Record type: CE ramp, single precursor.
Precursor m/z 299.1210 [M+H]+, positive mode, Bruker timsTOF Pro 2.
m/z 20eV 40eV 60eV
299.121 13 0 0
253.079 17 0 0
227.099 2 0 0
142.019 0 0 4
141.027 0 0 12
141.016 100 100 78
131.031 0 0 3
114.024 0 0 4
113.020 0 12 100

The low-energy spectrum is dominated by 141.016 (C7H3F2O+), the high-energy spectrum by 113.020 (C6H3F2+).
FRAGMENTS	253.079 C12H11F2N2O2+; 141.016 C7H3F2O+; 113.020 C6H3F2+
FORMULA	C14H16F2N2O3
SMILES	CCOC(=O)N1CCN(C(=O)c2ccc(F)cc2F)CC1
